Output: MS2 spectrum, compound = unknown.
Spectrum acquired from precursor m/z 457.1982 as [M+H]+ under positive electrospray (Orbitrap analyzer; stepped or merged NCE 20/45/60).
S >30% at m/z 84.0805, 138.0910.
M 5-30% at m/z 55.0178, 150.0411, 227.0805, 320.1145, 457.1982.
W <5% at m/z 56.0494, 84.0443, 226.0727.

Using [M+H]+, the arithmetic 457.1982 - 1.0073 gives 456.1909 Da for M.
Exam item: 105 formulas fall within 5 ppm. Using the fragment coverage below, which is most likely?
C25H24N6O3 -0.1 ppm, 100%
C16H26FN10O3P -0.4 ppm, 100%
C17H26ClFN10O2 -0.8 ppm, 100%
C25H32N2O2S2 +0.9 ppm, 100%
C20H25ClN10O +1.7 ppm, 100%
Tied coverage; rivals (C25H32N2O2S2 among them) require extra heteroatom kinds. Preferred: C25H24N6O3, -0.1 ppm, RDBE 17.
Observed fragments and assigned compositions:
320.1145 C17H14N5O2+, loss of C8H11NO
150.0411 C5H4N5O+, loss of C20H21NO2
138.0910 C8H12NO+, loss of C17H13N5O2
84.0805 C5H10N+, loss of C20H15N5O3; tetrahydropyridinium (piperidine type)
55.0178 C3H3O+, loss of C22H22N6O2
Structural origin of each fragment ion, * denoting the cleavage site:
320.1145 *n1c(=O)n(-c2ccc(Oc3ccccc3)cc2)c2c(N)ncnc21
150.0411 *n1c(=O)n(*)c2c(N)ncnc21
138.0910 *C1CCCN(C(=O)C=C)C1
84.0805 *C1CCCN(*)C1
What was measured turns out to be C=CC(=O)N1CCCC(n2c(=O)n(-c3ccc(Oc4ccccc4)cc3)c3c(N)ncnc32)C1, i.e. C25H24N6O3.
